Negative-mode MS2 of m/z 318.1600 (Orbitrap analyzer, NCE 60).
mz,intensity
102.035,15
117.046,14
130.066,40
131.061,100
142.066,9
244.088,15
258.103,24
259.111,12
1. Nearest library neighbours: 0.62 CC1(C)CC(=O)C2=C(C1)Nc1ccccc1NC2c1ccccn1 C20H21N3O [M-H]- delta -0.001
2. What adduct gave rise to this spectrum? [M-H]-
3. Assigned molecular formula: C20H21N3O
4. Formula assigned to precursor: C20H20N3O-
5. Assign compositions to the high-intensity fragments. 258.103 C17H12N3-; 131.061 C8H7N2-; 130.066 C9H8N-
6. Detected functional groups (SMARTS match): alcohol, benzene ring, indole, imidazole
7. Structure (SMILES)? Cc1[nH]c2ccccc2c1Cc1nc2ccccc2n1CC(C)O
